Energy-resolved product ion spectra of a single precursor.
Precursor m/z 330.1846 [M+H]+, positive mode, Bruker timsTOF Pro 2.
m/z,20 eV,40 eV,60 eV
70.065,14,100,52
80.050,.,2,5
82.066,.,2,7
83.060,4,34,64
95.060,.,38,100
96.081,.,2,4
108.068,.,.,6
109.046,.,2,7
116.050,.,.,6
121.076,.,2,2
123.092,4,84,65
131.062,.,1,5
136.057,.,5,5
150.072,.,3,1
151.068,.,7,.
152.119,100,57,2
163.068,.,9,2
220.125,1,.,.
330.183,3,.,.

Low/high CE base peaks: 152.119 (C8H14N3+) / 95.060 (C5H7N2+).
FORMULA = C16H20FN7
SMILES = Cc1ccc(F)c(-n2nnnc2CNC(C)Cn2cc(C)cn2)c1
